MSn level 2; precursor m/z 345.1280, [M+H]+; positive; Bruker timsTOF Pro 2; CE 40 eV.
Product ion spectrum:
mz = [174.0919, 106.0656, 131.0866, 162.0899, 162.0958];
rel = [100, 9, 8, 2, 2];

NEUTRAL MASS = 344.1195
CANDIDATE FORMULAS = C18H20N2O3S (+3.7 ppm), C10H17ClN10O2 (-5.0 ppm), C15H18F2N2O5 (+6.8 ppm); 77 CHNOPSFCl formulas within 10 ppm
FORMULA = C18H20N2O3S
FRAGMENTS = 174.0919 C11H12NO+, 131.0866 C10H11+, 106.0656 C7H8N+
RDBE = 10
NAME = 2-[(2-methylfuran-3-yl)sulfanyl]-N-{[4-(2-oxopyrrolidin-1-yl)phenyl]methyl}acetamide
SMILES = Cc1occc1SCC(=O)NCc1ccc(N2CCCC2=O)cc1
